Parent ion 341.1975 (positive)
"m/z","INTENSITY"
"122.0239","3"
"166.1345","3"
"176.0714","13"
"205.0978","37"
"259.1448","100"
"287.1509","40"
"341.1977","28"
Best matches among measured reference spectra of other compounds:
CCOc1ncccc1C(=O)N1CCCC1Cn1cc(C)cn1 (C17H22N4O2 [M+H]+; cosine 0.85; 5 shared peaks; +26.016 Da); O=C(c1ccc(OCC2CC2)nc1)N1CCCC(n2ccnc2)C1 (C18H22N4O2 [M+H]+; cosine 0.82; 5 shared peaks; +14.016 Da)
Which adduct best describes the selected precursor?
[M+H]+
Mass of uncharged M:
340.1899
Formula:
C19H24N4O2
Fragmentation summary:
287.1509 C15H19N4O2+, 259.1448 C15H19N2O2+, 205.0978 C11H13N2O2+, 176.0714 C10H10NO2+, 166.1345 C9H16N3+
Give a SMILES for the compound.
Cc1cnn(CC2CCCN2C(=O)c2ccc(OCC3CC3)nc2)c1
Instrument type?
Bruker timsTOF Pro 2
Collision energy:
20 eV
CCS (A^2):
192.2
